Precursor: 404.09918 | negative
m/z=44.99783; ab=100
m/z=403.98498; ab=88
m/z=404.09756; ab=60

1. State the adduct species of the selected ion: [M+Cl]-
2. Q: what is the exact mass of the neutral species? 369.1300
3. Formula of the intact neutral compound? C17H18F3N3O3
4. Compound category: Organoheterocyclic compounds > Azolidines > Imidazolidines
5. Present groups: imide, alcohol, nitrile, urea, benzene ring, trifluoromethyl
6. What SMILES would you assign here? CC1(C)C(=O)N(c2ccc(C#N)c(C(F)(F)F)c2)C(=O)N1CCCCO
7. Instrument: Orbitrap ID-X
8. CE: NCE 20
